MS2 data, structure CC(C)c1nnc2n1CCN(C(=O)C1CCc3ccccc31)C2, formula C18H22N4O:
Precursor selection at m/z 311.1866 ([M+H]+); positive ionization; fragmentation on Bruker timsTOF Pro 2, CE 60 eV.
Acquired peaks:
strong (>30%): 91.055 [C7H7+] 115.055 [C9H7+] 117.071 [C9H9+]
medium (5-30%): 124.087 [C6H10N3+]
weak (<5%): 70.065 [C4H8N+] 138.103 [C7H12N3+]
CCS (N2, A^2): 172.9
